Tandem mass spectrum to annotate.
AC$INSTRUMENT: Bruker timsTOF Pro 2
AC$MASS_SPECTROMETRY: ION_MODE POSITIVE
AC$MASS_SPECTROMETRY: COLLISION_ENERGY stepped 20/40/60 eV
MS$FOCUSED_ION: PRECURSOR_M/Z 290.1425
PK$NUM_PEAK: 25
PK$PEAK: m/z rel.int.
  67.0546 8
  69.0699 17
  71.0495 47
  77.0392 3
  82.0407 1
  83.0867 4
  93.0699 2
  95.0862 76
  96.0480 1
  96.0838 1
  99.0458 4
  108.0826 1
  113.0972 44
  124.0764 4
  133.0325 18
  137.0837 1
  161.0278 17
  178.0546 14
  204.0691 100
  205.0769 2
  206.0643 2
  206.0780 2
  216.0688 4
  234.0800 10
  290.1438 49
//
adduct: [M+H]+
neutral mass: 289.1348
precursor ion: C13H24NO4S+
fragments: 204.0691 C8H14NO3S+; 178.0546 C6H12NO3S+; 161.0278 C6H9O3S+; 133.0325 C5H9O2S+; 113.0972 C7H13O+; 95.0862 C7H11+; 71.0495 C4H7O+; 69.0699 C5H9+
formula: C13H23NO4S
rdbe: 3
groups: amide
smiles: CC1(C)CC(NC(=O)C2(S(C)(=O)=O)CCC2)CCO1
